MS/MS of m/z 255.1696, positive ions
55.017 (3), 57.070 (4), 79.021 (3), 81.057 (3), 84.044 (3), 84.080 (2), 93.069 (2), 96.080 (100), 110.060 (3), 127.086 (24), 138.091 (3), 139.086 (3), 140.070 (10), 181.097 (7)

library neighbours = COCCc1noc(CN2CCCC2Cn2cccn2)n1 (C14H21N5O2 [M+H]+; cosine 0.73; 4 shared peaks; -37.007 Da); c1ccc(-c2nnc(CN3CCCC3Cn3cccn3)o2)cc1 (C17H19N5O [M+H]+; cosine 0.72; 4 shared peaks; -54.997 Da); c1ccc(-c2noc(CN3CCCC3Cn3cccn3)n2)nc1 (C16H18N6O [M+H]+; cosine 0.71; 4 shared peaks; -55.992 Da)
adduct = [M+H]+
candidate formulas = C8H23ClN6O (+0.5 ppm), C11H24F2N2S (-2.0 ppm), C13H22N2O3 (-2.8 ppm), C13H25ClF2 (+4.1 ppm); 5 CHNOPSFCl formulas within 5 ppm
formula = C13H22N2O3
precursor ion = C13H23N2O3+
smiles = CC(C)(C)OC(=O)N1CCCC2(CCC(=O)N2)C1
instrument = Orbitrap ID-X
collision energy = 60% (normalized)
